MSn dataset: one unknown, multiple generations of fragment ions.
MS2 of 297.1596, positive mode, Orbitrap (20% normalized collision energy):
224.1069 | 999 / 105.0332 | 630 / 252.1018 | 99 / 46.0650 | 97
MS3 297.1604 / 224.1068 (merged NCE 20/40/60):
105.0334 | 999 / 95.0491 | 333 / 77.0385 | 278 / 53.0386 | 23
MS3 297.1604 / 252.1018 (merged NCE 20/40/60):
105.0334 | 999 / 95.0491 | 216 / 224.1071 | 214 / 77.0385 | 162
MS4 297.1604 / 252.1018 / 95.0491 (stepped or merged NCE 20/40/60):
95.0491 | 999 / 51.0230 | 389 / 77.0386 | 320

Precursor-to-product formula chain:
C18H21N2O2+, minus C3H7NO gives C15H14NO+
C18H21N2O2+, minus C2H7N gives C16H14NO2+
Adduct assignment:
[M+H]+
Determine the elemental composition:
C18H20N2O2
Enter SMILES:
CCNC(=O)C(Cc1ccccc1)NC(=O)c1ccccc1
